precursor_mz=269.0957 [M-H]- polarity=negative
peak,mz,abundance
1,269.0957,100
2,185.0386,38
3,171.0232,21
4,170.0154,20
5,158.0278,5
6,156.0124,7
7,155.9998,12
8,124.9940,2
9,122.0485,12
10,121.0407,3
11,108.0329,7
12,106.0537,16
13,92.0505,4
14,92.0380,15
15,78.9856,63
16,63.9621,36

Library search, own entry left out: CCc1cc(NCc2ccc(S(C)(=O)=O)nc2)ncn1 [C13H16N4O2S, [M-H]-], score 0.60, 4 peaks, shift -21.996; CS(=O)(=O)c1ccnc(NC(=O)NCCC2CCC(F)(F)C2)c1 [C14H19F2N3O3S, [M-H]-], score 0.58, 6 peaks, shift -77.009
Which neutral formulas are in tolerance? C7H19ClN6OS (+0.1 ppm), C9H16F2N2O5 (+0.9 ppm), C12H18N2O3S (-3.1 ppm), C12H21ClF2S (+3.4 ppm); 13 CHNOPSFCl formulas within 5 ppm
Which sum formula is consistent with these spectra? C12H18N2O3S
Inferred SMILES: CS(=O)(=O)c1ccc(NCC2(O)CCCC2)nc1
MS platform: Orbitrap ID-X, MSn scans merged into one pseudo-MS2
Energy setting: merged NCE 20/30/40/60
